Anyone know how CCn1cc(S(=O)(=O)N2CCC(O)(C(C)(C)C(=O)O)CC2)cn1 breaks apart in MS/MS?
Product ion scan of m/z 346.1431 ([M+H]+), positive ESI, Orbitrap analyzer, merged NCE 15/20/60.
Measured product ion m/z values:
tall (30-100%): [159.022 [C5H7N2O2S+] 282.127 [C13H20N3O2S+]]
medium (5-30%): [56.049 [C3H6N+] 80.049 [C5H6N+] 107.073 111.055 122.096 [C8H12N+] 188.049 [C6H10N3O2S+] 328.132 [C14H22N3O4S+]]
short (0-5%): [82.065 [C5H8N+] 95.035 100.075 [C5H10NO+] 105.070 [C8H9+] 123.066 130.991 [C3H3N2O2S+] 268.094 346.142 [C14H24N3O5S+]]
